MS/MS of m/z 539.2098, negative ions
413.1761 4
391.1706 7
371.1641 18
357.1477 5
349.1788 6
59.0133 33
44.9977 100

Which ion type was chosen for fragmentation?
[M+HCOO]-
So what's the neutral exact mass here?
494.2116
Possible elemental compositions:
C26H32F2O7 (0.0 ppm), C23H32F5N2O2P (-1.1 ppm), C31H31N2O2P (-1.5 ppm), C33H34S2 (+2.8 ppm); 151 CHNOPSFCl formulas within 5 ppm
Give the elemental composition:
C26H32F2O7
Deduce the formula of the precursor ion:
C27H33F2O9-
Anyone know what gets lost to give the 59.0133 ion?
C25H30F2O7
Any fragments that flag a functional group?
59.0133 = acetate or sugar cross-ring ion
Canonical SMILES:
CC(=O)OCC(=O)C1(OC(C)=O)C(C)CC2C3CC(F)C4=CC(=O)C=CC4(C)C3(F)C(O)CC21C
Best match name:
Diflorasone diacetate
Instrument:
Orbitrap ID-X
Which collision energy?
30% (normalized)
